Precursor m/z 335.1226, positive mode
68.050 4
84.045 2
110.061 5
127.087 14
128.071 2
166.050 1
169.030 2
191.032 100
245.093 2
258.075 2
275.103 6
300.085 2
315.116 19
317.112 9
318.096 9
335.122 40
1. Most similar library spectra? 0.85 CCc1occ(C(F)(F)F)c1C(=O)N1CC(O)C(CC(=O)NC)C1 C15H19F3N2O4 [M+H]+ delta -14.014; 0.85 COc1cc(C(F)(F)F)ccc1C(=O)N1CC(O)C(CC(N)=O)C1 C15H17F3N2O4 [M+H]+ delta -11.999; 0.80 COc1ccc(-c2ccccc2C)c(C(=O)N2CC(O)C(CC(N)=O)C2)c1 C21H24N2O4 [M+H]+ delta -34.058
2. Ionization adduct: [M+H]+
3. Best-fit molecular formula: C14H17F3N2O4
4. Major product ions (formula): 318.096 C14H15F3NO4+, 317.112 C14H16F3N2O3+, 315.116 C14H17F2N2O4+, 275.103 C14H15N2O4+, 191.032 C8H6F3O2+, 127.087 C6H11N2O+, 68.050 C4H6N+
5. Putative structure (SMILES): CCc1occ(C(F)(F)F)c1C(=O)N1CC(O)C(CC(N)=O)C1
6. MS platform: Bruker timsTOF Pro 2
7. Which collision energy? 20 eV
